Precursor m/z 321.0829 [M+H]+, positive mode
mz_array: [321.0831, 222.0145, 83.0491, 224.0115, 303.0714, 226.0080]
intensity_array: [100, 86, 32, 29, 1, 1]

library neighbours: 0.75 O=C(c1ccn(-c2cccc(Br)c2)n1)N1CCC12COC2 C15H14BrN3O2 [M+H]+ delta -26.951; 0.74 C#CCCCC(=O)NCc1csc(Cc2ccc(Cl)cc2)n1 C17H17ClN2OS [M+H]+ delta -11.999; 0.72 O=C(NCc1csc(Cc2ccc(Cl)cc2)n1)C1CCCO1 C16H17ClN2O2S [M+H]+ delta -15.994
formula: C16H17ClN2OS
groups: amide, benzene ring, thiazole, aryl chloride
smiles: CC1(C(=O)NCc2csc(Cc3ccc(Cl)cc3)n2)CC1
instrument: Bruker timsTOF Pro 2
collision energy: 20 eV
ccs: 172.2
